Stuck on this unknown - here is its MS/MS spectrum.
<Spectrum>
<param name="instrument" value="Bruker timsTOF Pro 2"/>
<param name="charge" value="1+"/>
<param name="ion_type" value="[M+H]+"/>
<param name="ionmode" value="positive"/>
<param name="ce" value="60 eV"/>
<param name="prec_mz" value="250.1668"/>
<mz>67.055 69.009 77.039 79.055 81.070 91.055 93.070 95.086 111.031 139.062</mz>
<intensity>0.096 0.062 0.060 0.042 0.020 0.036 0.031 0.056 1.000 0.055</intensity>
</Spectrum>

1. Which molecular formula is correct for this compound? C12H19N5O
2. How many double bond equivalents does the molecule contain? 6
3. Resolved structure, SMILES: CCn1cc(NC(=O)N2CC3(CCCC3)C2)nn1
